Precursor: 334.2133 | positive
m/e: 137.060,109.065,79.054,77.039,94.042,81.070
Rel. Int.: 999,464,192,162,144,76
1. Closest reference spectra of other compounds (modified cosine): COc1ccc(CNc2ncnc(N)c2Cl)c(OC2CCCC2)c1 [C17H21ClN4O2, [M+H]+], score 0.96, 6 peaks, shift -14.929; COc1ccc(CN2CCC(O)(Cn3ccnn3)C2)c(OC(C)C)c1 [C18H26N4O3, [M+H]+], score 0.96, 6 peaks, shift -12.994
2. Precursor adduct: [M+H]+
3. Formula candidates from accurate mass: C15H28FN3O4 (-1.1 ppm), C18H27N3O3 (+2.3 ppm), C18H27F4N (-5.8 ppm), C11H24FN9O2 (+7.0 ppm); 18 CHNOPSFCl formulas within 10 ppm
4. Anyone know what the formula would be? C18H27N3O3
5. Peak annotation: 137.060 C8H9O2+, 109.065 C7H9O+, 79.054 C6H7+
6. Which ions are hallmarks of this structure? 77.039 = phenyl
7. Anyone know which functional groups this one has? methoxy, tertiary amine, urea, benzene ring, piperidine
8. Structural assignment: COc1ccc(CN2CCC3C(C2)NC(=O)N3C)c(OC(C)C)c1
9. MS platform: Bruker timsTOF Pro 2
10. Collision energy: 60 eV
11. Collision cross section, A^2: 177.2
